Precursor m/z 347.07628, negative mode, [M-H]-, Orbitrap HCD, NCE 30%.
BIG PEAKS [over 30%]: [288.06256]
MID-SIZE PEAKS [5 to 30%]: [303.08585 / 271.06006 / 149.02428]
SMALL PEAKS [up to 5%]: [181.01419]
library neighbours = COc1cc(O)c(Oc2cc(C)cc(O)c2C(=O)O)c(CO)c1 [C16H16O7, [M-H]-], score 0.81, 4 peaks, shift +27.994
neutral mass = 348.0845
formula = C17H16O8
fragments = 303.08585 C16H15O6-; 288.06256 C15H12O6-; 271.06006 C15H11O5-; 149.02428 C8H5O3-
neutral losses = CO2 (carbon dioxide) to 303.08585
groups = carboxylic acid, ester, phenol, methoxy, benzene ring
smiles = COC(=O)c1cc(OC)cc(O)c1Oc1cc(C)cc(O)c1C(=O)O
